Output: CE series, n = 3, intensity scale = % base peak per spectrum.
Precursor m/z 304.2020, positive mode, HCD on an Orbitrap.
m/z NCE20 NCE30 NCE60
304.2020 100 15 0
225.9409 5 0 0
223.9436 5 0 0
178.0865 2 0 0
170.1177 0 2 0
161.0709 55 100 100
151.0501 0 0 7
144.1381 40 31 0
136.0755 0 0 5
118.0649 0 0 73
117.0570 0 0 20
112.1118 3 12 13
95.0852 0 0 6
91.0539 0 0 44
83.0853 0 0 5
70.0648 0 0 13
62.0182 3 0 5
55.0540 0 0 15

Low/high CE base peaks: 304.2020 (C17H26N3O2+) / 161.0709 (C9H9N2O+).
1. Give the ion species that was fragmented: [M+H]+
2. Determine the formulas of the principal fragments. 161.0709 C9H9N2O+, 144.1381 C8H18NO+, 118.0649 C8H8N+, 117.0570 C8H7N+, 112.1118 C7H14N+, 91.0539 C7H7+, 70.0648 C4H8N+, 55.0540 C4H7+
3. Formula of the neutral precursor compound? C17H25N3O2
4. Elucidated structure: COC1CCN(C(=O)Nc2cccc(C3CC3)n2)CC1(C)C
